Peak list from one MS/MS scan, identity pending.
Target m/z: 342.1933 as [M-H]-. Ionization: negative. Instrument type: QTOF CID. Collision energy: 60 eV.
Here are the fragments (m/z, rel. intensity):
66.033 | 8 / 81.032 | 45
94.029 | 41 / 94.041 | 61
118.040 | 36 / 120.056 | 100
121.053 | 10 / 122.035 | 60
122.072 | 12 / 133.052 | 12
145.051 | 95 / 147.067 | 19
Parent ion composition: C18H24N5O2-. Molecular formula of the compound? C18H25N5O2. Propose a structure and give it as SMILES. COC1CC(c2ncn[nH]2)N(CC(=O)N(C)Cc2ccccc2C)C1.
